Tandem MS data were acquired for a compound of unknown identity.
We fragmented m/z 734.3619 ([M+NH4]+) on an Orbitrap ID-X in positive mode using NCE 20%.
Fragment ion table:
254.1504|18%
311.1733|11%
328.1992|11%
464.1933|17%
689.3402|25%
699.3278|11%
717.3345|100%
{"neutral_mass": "716.3282", "precursor_ion": "C36H48N9O8+", "fragments": "717.3345 C36H45N8O8+, 699.3278 C36H43N8O7+, 689.3402 C35H45N8O7+", "formula": "C36H44N8O8", "rdbe": "19", "class": "Organic acids and derivatives > Carboxylic acids and derivatives > Amino acids, peptides, and analogues", "smiles": "CC(C)C1NC(=O)CNC(=O)C2CCCN2C(=O)C(Cc2c[nH]c3ccccc23)NC(=O)CNC(=O)C(Cc2ccc(O)cc2)NC(=O)CNC1=O", "name": "Cyclo(glycyltryptophylprolylglycylvalylglycyltyrosyl)"}
